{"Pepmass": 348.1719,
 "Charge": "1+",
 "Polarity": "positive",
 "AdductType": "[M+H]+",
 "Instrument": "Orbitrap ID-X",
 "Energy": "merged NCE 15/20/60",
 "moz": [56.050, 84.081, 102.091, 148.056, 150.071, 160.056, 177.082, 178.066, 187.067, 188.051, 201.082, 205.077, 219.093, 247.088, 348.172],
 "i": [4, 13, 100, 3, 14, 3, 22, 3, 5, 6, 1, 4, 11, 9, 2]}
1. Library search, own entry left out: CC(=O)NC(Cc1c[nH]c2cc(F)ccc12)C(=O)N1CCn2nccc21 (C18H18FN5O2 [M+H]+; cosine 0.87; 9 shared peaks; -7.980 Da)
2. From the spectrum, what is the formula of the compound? C18H22FN3O3
3. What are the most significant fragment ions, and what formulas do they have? 219.093 C12H12FN2O+, 177.082 C10H10FN2+, 150.071 C9H9FN+, 102.091 C5H12NO+, 84.081 C5H10N+
4. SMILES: CC(=O)NC(Cc1c[nH]c2cc(F)ccc12)C(=O)N1CCC(CO)C1
